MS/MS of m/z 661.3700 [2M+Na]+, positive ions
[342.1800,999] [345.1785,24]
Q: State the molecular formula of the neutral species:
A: C17H25N3O3
Q: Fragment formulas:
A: 342.1800 C17H25N3NaO3+
Q: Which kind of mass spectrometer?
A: Bruker timsTOF Pro 2
Q: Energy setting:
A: 40 eV
Q: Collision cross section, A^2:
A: 234.8
